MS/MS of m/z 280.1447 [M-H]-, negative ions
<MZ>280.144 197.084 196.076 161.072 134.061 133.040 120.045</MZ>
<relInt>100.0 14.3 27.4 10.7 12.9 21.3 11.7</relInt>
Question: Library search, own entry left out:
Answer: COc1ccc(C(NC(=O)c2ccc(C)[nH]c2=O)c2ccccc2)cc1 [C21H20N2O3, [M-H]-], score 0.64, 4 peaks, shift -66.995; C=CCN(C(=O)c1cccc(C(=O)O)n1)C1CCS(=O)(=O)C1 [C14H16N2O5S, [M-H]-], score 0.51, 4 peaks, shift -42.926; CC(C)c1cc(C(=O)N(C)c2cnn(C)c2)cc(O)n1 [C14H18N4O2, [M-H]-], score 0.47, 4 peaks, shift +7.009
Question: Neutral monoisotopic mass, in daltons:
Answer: 281.1528
Question: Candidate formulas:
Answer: C9H23N5O3S (-0.7 ppm), C7H17F2N9O (-1.6 ppm), C10H16FN9 (+2.5 ppm), C17H19N3O (-3.0 ppm), C11H24ClN3O3 (+4.8 ppm); 7 CHNOPSFCl formulas within 5 ppm
Question: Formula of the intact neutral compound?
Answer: C17H19N3O
Question: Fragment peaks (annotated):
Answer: 197.084 C13H11NO-, 196.076 C13H10NO-, 120.045 C7H6NO-
Question: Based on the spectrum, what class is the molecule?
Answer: Organonitrogen compounds / Amines
Question: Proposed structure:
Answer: Cc1ccc(N(CC2=NCCN2)c2cccc(O)c2)cc1
Question: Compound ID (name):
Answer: phentolamine
Question: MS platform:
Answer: Orbitrap ID-X
Question: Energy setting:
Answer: merged NCE 20/30/60
